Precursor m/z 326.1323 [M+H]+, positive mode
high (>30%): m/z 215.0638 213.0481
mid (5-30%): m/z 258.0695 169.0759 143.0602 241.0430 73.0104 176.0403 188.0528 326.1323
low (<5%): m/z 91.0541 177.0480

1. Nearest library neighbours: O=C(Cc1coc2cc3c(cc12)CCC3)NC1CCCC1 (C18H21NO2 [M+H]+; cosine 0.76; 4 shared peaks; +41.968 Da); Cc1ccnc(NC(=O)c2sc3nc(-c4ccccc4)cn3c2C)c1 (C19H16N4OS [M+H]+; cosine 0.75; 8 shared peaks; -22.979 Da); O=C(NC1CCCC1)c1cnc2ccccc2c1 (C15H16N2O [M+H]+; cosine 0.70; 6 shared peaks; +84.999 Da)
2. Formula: C18H19N3OS
3. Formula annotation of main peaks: 258.0695 C13H12N3OS+; 215.0638 C12H11N2S+; 213.0481 C12H9N2S+
4. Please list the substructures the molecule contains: amide, benzene ring, imidazole, thiazole
5. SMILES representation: Cc1c(C(=O)NC2CCCC2)sc2nc(-c3ccccc3)cn12
6. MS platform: Orbitrap ID-X
7. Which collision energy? 60% (normalized)
